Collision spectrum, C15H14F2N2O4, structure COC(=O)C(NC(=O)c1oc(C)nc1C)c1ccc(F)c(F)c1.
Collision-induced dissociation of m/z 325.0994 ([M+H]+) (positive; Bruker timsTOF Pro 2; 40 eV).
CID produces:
124.0400 999
142.0470 822 C7H6F2N+
265.0792 737 C13H11F2N2O2+
96.0451 305
98.0607 297 C5H8NO+
223.0721 187
157.0467 109 C8H7F2O+
Collision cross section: 180.9
